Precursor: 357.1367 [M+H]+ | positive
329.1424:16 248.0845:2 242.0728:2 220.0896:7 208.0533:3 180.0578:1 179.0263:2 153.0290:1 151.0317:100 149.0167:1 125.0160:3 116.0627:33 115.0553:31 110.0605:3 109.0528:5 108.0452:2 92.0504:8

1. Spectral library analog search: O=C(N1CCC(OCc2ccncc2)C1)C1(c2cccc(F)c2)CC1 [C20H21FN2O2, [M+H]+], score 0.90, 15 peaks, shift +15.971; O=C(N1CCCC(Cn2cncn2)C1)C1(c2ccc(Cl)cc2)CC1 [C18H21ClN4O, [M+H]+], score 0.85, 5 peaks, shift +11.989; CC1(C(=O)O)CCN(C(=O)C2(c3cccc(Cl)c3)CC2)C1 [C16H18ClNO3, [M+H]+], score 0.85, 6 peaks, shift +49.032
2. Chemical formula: C20H21ClN2O2
3. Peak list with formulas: 329.1424 C19H22ClN2O+, 220.0896 C13H15ClN+, 208.0533 C11H11ClNO+, 151.0317 C9H8Cl+, 116.0627 C9H8+, 115.0553 C9H7+, 110.0605 C6H8NO+, 92.0504 C6H6N+
4. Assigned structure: O=C(N1CCC(OCc2ccncc2)C1)C1(c2ccc(Cl)cc2)CC1
5. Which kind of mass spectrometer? Bruker timsTOF Pro 2
6. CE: 40 eV
7. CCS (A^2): 177.8
